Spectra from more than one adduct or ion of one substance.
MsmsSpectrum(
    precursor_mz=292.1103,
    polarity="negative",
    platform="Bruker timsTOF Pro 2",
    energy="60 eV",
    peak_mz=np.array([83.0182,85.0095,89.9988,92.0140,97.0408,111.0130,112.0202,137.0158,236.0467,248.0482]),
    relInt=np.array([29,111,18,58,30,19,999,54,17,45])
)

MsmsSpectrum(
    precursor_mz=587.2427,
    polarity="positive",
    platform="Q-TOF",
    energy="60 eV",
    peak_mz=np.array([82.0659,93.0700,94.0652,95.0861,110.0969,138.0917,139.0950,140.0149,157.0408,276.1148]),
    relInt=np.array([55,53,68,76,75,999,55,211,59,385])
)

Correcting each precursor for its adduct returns 293.1176 from 292.1103 as [M-H]-; 293.1177 from 587.2427 as [2M+H]+.
- Which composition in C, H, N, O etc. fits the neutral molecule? C14H16FN3O3
- Peak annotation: from the [M-H]- precursor, 248.0482 C11H7FN3O3-, 137.0158 C6H2FN2O-, 112.0202 C5H3FNO-, 97.0408 C4H5N2O-, 92.0140 C5H2NO-
- Write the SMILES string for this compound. O=C1CCC(NC(=O)c2cc(F)cnc2O)C2(CCC2)N1
